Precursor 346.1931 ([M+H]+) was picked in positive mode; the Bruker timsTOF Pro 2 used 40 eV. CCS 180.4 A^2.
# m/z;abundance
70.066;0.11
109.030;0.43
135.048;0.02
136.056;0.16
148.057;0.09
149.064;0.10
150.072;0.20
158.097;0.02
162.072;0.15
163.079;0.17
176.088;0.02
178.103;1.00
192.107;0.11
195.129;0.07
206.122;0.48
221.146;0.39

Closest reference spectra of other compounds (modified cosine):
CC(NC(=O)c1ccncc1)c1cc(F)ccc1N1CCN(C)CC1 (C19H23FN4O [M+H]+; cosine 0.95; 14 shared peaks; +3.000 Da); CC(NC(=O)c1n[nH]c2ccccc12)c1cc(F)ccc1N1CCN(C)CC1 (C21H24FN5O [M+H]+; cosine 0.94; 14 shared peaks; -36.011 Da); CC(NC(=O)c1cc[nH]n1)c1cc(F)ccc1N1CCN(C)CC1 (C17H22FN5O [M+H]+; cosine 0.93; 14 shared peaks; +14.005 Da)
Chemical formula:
C19H24FN3O2
Write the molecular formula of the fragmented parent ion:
C19H25FN3O2+
For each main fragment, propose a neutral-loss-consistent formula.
221.146 C13H18FN2+, 206.122 C12H15FN2+, 178.103 C11H13FN+, 163.079 C10H10FN+, 162.072 C10H9FN+, 150.072 C9H9FN+, 136.056 C8H7FN+, 109.030 C6H5O2+
Candidate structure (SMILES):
Cc1ccoc1C(=O)NC(C)c1cc(F)ccc1N1CCN(C)CC1
